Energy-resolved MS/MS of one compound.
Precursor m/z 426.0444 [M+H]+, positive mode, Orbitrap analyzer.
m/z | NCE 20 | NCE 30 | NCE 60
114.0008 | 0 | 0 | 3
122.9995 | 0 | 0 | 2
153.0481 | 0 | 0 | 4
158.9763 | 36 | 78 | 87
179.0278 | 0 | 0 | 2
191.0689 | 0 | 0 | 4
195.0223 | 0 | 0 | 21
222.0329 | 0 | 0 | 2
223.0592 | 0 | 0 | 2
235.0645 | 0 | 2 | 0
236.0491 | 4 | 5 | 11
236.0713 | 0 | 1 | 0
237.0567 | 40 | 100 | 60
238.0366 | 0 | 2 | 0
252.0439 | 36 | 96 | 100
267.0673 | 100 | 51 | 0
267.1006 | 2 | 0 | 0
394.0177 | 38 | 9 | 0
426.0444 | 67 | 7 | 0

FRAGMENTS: 394.0177 C17H14Cl2N3O2S+; 252.0439 C10H10N3O3S+; 236.0491 C10H10N3O2S+; 158.9763 C7H5Cl2+
FORMULA: C18H17Cl2N3O3S
SMILES: COCc1cnc2c(c1SCc1ccc(Cl)cc1Cl)c(=O)n(C)c(=O)n2C
